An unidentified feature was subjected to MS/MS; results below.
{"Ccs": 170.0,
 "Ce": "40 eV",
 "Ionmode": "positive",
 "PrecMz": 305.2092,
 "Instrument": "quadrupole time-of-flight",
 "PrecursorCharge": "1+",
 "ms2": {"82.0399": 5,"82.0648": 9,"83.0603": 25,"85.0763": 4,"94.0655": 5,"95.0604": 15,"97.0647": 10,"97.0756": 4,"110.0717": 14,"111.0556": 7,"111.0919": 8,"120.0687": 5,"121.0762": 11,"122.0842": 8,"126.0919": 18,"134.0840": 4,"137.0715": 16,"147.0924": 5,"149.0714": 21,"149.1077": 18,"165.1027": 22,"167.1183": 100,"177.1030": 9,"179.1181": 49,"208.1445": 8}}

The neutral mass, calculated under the [M+H]+ assumption, is 305.2092 - 1.0073 = 304.2019 Da.
Entry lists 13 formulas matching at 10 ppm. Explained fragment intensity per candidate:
C12H25FN6O2 -1.2 ppm, 60%
C15H24N6O +2.5 ppm, 100%
C13H29N4O2P -2.9 ppm, 60%
In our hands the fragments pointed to C15H24N6O: +2.5 ppm, RDBE 7.
Consistent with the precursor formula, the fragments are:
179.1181 C10H15N2O+, loss of C5H10N4
167.1183 C9H15N2O+, loss of C6H10N4
165.1027 C9H13N2O+, loss of C6H12N4
149.1077 C9H13N2+, loss of C6H12N4O
149.0714 C8H9N2O+, loss of C7H16N4
137.0715 C7H9N2O+, loss of C8H16N4
126.0919 C7H12NO+, loss of C8H13N5
95.0604 C5H7N2+, loss of C10H18N4O
83.0603 C4H7N2+, loss of C11H18N4O
Result: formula C15H24N6O, SMILES CCn1nncc1CNCC1CCCOC1c1nccn1C
